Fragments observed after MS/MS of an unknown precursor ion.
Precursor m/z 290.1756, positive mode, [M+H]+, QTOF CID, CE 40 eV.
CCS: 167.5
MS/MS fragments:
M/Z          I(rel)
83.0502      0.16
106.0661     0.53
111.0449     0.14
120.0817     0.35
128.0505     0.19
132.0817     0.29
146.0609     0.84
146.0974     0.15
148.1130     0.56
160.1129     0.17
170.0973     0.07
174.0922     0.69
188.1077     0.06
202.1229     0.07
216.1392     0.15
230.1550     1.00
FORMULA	C17H23NO3
SMILES	COC(=O)CCCCC(=O)N1CCC(C)c2ccccc21
